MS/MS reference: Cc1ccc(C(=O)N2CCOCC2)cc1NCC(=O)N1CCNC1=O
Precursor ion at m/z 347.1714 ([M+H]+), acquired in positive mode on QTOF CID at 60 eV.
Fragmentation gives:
intense (above 30% of base peak): m/z 118.066,120.081,91.055,127.051,146.061,117.058
moderate (5-30%): m/z 148.076,87.056,99.056,93.070,106.066,77.039,233.129,89.039,70.030,174.056
faint (below 5%): m/z 172.076,116.050,86.048,134.061
CCS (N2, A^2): 180.4
